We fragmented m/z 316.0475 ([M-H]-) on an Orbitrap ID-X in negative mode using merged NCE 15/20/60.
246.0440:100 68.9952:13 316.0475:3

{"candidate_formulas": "C7H17FN5O2PS2 (+0.8 ppm), C9H12F4N3O3P (-1.5 ppm), C13H11ClF3N3O (+1.6 ppm), C10H21Cl2N3S2 (-2.0 ppm), C13H8FN5O4 (-4.0 ppm); 32 CHNOPSFCl formulas within 5 ppm", "formula": "C13H11ClF3N3O", "precursor_ion": "C13H10ClF3N3O-", "name": "3-[(5-Chloropyrimidin-2-yl)amino]-1,1,1-trifluoro-2-phenylpropan-2-ol", "smiles": "OC(CNc1ncc(Cl)cn1)(c1ccccc1)C(F)(F)F"}
